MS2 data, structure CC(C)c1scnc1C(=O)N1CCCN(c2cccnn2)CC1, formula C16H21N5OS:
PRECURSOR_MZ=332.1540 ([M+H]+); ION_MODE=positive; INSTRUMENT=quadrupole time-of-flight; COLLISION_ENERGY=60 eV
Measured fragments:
82.066 0.03; 86.007 0.06; 97.011 0.03; 98.007 0.05; 99.027 0.29; 108.057 0.07; 109.011 0.07; 126.038 1.00;
136.023 0.04; 136.088 0.03; 153.049 0.05; 154.034 0.22
